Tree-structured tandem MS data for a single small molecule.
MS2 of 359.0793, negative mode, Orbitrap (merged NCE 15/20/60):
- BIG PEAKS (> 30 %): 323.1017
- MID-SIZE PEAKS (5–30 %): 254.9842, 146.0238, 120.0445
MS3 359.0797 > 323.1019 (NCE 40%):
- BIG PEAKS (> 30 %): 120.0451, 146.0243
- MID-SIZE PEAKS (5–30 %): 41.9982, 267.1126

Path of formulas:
C18H16ClN2O4- -(ClH)-> C18H15N2O4-
Question: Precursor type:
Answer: [M+Cl]-
Question: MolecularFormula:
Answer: C18H16N2O4
Question: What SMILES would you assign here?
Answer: O=C1c2ccccc2C(O)N1CCN1C(=O)c2ccccc2C1O
